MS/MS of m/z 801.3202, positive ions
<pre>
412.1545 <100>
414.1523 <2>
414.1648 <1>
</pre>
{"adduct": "[2M+Na]+", "formula": "C22H20FN5O", "precursor_ion": "C44H40F2N10NaO2+", "instrument": "Bruker timsTOF Pro 2", "collision_energy": "40 eV", "ccs": "280.9"}
